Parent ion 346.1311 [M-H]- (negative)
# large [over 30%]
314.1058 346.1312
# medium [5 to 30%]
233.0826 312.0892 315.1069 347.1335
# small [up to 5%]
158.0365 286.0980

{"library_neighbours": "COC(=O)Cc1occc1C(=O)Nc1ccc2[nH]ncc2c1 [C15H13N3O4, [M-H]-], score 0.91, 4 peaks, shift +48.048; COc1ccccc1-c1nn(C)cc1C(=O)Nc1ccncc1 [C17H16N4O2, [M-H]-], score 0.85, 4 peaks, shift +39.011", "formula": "C19H17N5O2", "precursor_ion": "C19H16N5O2-", "fragments": "314.1058 C18H12N5O-, 312.0892 C18H10N5O-", "smiles": "COc1ccccc1-c1nn(C)cc1C(=O)Nc1cccc2cn[nH]c12", "instrument": "Bruker timsTOF Pro 2", "collision_energy": "20 eV", "ccs": "188.2"}
